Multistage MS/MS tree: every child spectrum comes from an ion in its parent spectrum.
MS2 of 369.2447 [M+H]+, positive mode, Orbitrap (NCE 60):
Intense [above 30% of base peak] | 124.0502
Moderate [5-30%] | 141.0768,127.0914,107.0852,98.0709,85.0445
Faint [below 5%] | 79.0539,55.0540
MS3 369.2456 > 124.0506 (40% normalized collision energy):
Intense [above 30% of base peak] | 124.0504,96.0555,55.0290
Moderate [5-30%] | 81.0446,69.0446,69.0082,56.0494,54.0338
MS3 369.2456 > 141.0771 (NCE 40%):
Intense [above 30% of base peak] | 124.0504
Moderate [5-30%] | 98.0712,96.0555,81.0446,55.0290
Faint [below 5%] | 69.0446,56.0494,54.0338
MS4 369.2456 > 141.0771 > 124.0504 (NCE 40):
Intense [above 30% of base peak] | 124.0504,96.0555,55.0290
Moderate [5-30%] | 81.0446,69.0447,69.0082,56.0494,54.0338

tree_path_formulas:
C19H31F2N4O+ -(C14H25F2N)-> C5H6N3O+
C19H31F2N4O+ -(C14H22F2)-> C5H9N4O+ -(H3N)-> C5H6N3O+
{"formula": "C19H30F2N4O", "smiles": "Cc1cn(C2CCCCC2)nc1NC(=O)NC(C)C1CCC(F)(F)CC1"}
